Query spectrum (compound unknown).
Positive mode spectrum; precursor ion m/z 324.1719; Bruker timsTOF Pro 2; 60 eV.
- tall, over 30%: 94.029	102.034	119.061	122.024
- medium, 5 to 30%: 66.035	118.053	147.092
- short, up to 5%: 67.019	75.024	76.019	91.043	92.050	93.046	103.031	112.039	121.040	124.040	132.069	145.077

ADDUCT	[M+H]+
NEUTRAL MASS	323.1634
PRECURSOR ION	C19H22N3O2+
FORMULA	C19H21N3O2
RDBE	11
GROUPS	amide, pyridine, alkyne
SMILES	c1cnc(N(CC)C(=O)c2cccnc2OCC(C)C)cc1C#C
